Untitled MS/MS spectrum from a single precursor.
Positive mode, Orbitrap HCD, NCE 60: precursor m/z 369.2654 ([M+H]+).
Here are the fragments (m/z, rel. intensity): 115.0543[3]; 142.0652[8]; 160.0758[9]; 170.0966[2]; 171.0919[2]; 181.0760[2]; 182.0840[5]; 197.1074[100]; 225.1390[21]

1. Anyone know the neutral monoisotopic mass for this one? 368.2576
2. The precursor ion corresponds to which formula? C22H33N4O+
3. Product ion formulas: 225.1390 C15H17N2+; 197.1074 C13H13N2+; 182.0840 C12H10N2+; 142.0652 C10H8N+
4. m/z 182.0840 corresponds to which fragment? C12H10N2+
5. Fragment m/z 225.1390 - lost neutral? C7H16N2O
6. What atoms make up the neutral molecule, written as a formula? C22H32N4O
7. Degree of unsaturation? 9
8. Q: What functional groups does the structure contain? alcohol, secondary amine, tertiary amine, aniline nitrogen, benzene ring, pyridine, piperidine
9. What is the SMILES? C(NCC(O)CN1CCCC1)c1cc2ccccc2nc1N1CCCCC1
